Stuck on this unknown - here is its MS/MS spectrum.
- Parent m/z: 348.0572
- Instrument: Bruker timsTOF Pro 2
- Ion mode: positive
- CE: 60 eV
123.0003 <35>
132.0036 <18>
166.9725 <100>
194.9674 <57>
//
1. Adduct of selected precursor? [M+H]+
2. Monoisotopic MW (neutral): 347.0495
3. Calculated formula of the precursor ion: C16H15ClN3O2S+
4. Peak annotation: 194.9674 C9H4ClOS+; 166.9725 C8H4ClS+; 132.0036 C8H4S+
5. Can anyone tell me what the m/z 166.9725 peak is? C8H4ClS+
6. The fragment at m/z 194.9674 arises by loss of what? C7H11N3O
7. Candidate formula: C16H14ClN3O2S
8. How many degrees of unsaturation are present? 11
9. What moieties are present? amide, benzene ring, pyrrolidine, thiophene, aryl chloride
10. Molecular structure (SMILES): Cc1noc(C2CCCN2C(=O)c2sc3ccccc3c2Cl)n1
